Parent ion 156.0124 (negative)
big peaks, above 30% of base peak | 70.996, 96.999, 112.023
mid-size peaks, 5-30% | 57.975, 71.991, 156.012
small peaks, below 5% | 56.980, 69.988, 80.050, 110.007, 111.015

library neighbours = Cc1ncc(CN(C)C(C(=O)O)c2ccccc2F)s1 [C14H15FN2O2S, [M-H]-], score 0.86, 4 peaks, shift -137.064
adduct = [M-H]-
candidate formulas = C6H7NO2S (-0.5 ppm), C4HF2N5 (-2.1 ppm)
formula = C6H7NO2S
fragments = 112.023 C5H6NS-, 96.999 C4H3NS-
neutral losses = CO2 (carbon dioxide) to 112.023
smiles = Cc1nsc(C)c1C(=O)O
instrument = Orbitrap ID-X, MSn scans merged into one pseudo-MS2
collision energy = merged NCE 15/20/40/60
